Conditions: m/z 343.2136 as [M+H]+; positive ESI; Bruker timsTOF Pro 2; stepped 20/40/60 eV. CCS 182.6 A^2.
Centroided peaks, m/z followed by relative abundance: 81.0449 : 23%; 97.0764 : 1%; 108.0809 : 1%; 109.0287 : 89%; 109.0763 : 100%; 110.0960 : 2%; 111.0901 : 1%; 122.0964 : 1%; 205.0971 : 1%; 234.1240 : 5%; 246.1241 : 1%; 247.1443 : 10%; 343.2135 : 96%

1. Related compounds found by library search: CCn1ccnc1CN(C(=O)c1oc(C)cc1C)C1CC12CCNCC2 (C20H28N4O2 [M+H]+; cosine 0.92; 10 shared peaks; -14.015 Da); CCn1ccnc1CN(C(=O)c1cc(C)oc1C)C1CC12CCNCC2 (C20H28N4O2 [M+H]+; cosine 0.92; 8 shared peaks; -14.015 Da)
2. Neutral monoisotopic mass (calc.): 342.2056
3. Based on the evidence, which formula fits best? C19H26N4O2
4. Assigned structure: CCn1ccnc1CN(C(=O)c1ccoc1C)C1CC12CCNCC2
